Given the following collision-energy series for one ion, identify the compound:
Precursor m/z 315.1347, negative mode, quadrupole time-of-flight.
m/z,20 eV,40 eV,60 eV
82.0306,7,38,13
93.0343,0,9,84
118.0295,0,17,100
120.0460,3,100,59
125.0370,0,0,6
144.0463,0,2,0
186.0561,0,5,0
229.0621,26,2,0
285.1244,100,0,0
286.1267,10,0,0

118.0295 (C7H4NO-) becomes the base peak at high energy, while 285.1244 (C16H17N2O3-) holds that role at low energy.
Question: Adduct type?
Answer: [M-H]-
Question: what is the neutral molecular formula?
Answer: C17H20N2O4
Question: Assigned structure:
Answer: Cc1onc(CO)c1C(=O)NC1CC(C)(C)Oc2ccccc21
